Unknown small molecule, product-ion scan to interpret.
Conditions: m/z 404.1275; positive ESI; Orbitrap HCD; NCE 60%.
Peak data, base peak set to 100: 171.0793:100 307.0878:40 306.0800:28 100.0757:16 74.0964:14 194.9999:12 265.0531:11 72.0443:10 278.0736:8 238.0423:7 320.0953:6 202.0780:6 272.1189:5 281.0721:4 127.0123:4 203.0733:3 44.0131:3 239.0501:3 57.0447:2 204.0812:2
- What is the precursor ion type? [M+H]+
- Neutral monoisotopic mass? 403.1200
- Product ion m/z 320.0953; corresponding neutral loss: C3H4N2O
- Which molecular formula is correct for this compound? C22H18ClN5O
- Functional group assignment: benzene ring; aryl chloride
- Putative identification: BET-BAY 002
- Connectivity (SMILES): Cc1nnc(CC2C=C(c3ccc(Cl)cc3)c3ccccc3-n3c(C)nnc32)o1
